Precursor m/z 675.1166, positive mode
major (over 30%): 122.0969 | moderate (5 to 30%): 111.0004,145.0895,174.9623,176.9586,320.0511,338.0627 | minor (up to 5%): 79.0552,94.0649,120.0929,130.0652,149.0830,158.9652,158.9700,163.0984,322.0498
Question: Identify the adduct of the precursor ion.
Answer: [2M+H]+
Question: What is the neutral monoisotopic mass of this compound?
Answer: 337.0539
Question: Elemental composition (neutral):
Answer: C16H16ClNO3S
Question: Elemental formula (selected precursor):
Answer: C32H33Cl2N2O6S2+
Question: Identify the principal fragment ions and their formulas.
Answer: 320.0511 C16H15ClNO2S+; 145.0895 C10H11N+; 122.0969 C8H12N+; 94.0649 C6H8N+
Question: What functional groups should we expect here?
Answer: amide, sulfone, benzene ring, aryl chloride
Question: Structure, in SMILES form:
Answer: C(C(=O)Nc1ccc(CC)cc1)S(=O)(=O)c1ccc(Cl)cc1
Question: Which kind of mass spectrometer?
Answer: Bruker timsTOF Pro 2
Question: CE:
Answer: 60 eV
Question: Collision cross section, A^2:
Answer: 253.2
